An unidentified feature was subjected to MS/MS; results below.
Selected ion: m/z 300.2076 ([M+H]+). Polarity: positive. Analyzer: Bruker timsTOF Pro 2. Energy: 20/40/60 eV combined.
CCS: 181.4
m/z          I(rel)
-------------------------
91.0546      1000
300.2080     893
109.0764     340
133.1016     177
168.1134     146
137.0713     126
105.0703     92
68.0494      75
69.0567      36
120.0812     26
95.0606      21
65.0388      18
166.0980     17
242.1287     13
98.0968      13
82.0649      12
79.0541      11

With [M+H]+ as the ion type, we get M = 300.2076 - 1.0073 = 299.2003.
Exam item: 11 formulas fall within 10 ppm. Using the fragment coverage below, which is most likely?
C18H25N3O +1.9 ppm, 97%
C15H26FN3O2 -1.9 ppm, 97%
C11H22FN9 +7.0 ppm, 83%
C15H29N3OS -9.4 ppm, 97%
Parsimony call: C18H25N3O (+1.9 ppm, RDBE 8) beats C15H26FN3O2, which covers the fragments equally but needs more heteroatom kinds.
The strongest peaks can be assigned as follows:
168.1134 C8H14N3O+, loss of C10H12
137.0713 C7H9N2O+, loss of C11H17N
133.1016 C10H13+, loss of C8H13N3O
109.0764 C6H9N2+, loss of C12H17NO
91.0546 C7H7+, loss of C11H19N3O; benzyl/tropylium
Fragment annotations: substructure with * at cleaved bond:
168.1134 *N(C)C(=O)Cc1cn(C)nc1C
137.0713 *C(=O)Cc1cn(C)nc1C
133.1016 *C(c1ccccc1)C(C)C
109.0764 *Cc1cn(C)nc1C
ID: Cc1nn(C)cc1CC(=O)N(C)C(c1ccccc1)C(C)C  FORMULA: C18H25N3O
